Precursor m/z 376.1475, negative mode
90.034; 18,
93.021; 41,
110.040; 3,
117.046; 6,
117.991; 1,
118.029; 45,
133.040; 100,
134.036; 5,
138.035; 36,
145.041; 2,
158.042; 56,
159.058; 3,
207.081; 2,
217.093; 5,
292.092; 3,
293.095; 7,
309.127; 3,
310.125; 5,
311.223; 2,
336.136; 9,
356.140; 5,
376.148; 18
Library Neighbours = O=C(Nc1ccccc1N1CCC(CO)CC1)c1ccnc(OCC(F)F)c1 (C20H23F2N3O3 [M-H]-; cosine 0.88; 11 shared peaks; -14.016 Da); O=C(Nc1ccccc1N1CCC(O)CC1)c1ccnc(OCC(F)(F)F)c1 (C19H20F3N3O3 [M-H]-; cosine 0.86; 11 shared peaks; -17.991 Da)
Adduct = [M-H]-
Candidate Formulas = C19H21F2N3O3 (-0.9 ppm), C10H24FN5O9 (-2.7 ppm), C13H27Cl2F2N5O (-3.4 ppm), C17H18F3N7 (-7.4 ppm); 95 CHNOPSFCl formulas within 10 ppm
Formula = C19H21F2N3O3
Fragments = 356.140 C19H19FN3O3-; 336.136 C19H18N3O3-; 293.095 C17H13N2O3-; 158.042 C7H6F2NO-; 133.040 C7H5N2O-; 118.029 C7H4NO-; 93.021 C5H3NO-; 90.034 C6H4N-
Smiles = c1cnc(OCC(F)F)cc1C(=O)Nc1ccccc1N1CCC(O)CC1
Instrument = Bruker timsTOF Pro 2
Collision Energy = 40 eV
Ccs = 193.2
